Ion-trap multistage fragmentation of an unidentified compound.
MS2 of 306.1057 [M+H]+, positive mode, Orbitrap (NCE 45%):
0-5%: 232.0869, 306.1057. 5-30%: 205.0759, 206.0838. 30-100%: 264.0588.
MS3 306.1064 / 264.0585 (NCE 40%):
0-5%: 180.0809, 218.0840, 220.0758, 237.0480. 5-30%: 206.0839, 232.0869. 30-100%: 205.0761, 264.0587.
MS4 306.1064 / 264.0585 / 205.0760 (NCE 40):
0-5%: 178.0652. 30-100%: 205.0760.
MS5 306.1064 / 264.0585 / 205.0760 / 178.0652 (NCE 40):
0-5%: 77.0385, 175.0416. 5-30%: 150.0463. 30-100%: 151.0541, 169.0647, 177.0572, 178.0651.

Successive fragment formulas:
C18H16N3S+, minus C3H6 gives C15H10N3S+, minus CHNS gives C14H9N2+, minus CHN gives C13H8N+
FORMULA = C18H15N3S
SMILES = CCCSc1nnc2c3ccccc3c3ccccc3c2n1
